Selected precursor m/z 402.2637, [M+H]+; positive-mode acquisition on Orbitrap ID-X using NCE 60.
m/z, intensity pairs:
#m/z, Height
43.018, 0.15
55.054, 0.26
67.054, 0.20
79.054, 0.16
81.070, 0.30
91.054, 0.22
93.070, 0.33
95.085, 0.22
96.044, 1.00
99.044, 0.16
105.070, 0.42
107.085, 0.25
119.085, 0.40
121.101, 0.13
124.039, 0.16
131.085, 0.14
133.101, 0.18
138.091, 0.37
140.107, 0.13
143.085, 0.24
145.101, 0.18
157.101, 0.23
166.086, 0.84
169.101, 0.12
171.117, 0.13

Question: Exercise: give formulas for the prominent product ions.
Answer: 107.085 C8H11+; 96.044 C5H6NO+; 81.070 C6H9+; 79.054 C6H7+; 67.054 C5H7+; 55.054 C4H7+
Question: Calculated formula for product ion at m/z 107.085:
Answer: C8H11+
Question: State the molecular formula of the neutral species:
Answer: C24H35NO4
Question: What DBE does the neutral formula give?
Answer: 8
Question: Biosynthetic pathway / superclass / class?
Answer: Alkaloids > Pseudoalkaloids
Question: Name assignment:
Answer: Aspochalasin D
Question: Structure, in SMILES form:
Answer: CC1=CC2C=C(C)C(C)C3C(CC(C)C)NC(=O)C23C(=O)C=CC(O)C(O)CC1
Question: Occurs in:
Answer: Aspergillus microcysticus, Aspergillus flavipes, Aspergillus neoniveus
